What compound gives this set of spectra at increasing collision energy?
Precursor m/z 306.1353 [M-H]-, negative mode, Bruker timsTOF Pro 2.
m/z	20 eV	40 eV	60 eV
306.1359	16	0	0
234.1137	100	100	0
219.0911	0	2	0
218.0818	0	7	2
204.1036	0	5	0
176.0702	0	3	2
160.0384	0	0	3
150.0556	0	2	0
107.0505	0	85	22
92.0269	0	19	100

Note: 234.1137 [C13H16NO3-] is the top peak at low CE, replaced by 92.0269 [C6H4O-] once the energy is high.
Q: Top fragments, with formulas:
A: 234.1137 C13H16NO3-, 107.0505 C7H7O-, 92.0269 C6H4O-
Q: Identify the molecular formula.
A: C16H21NO5
Q: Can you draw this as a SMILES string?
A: COc1cccc(C(=O)N(CCC(=O)O)C2CCOCC2)c1
